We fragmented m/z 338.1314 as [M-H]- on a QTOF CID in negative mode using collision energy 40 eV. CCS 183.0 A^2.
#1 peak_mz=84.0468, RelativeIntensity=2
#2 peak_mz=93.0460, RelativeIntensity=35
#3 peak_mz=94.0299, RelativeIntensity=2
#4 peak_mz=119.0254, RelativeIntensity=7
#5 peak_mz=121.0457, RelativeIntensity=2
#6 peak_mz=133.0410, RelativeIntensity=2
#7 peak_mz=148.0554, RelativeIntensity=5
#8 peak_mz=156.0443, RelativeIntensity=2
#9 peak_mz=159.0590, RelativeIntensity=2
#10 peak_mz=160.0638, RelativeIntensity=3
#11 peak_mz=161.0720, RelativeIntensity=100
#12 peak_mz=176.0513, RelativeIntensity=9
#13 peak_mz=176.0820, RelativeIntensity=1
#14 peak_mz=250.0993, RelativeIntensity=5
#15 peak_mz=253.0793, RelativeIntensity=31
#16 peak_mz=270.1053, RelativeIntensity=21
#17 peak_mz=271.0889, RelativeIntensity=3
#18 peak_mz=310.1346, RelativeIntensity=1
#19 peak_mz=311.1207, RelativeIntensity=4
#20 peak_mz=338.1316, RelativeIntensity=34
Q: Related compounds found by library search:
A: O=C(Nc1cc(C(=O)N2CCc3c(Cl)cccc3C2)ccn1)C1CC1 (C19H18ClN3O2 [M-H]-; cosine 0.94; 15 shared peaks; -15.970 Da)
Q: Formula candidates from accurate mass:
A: C19H18FN3O2 (+1.1 ppm), C14H27ClNO4P (+6.1 ppm), C11H19F2N5O5 (+9.6 ppm); 48 CHNOPSFCl formulas within 10 ppm
Q: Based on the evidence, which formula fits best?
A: C19H18FN3O2
Q: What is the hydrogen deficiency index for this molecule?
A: 12
Q: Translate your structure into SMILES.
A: O=C(Nc1cc(C(=O)N2CCc3c(F)cccc3C2)ccn1)C1CC1
